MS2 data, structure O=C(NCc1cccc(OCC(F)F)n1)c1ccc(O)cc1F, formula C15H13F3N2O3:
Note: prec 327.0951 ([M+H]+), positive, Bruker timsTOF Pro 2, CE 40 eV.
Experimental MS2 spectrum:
dominant (>30%) at m/z 139.020 [C7H4FO2+], 172.057.
intermediate (5-30%) at m/z 189.084.
minor (<5%) at m/z 83.029 [C5H4F+], 111.024 [C6H4FO+].
CCS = 170.0
